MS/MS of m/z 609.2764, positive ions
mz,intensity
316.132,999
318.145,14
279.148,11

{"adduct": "[2M+Na]+", "formula": "C16H20FNO3", "instrument": "Bruker timsTOF Pro 2", "collision_energy": "60 eV", "ccs": "237.0"}
